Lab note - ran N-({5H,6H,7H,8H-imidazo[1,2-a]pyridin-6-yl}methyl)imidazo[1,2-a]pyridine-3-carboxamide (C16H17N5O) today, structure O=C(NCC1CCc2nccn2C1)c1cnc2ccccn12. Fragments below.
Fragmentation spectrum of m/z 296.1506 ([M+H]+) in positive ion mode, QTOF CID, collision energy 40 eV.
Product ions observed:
MAJOR, > 30 % | 119.061 [C7H7N2+]; 145.040 [C8H5N2O+]; 178.098 [C9H12N3O+]
MODERATE, 5–30 % | 117.045 [C7H5N2+]; 121.075 [C7H9N2+]; 135.092 [C8H11N2+]; 296.150 [C16H18N5O+]
MINOR, ≤ 5 % | 81.045 [C4H5N2+]
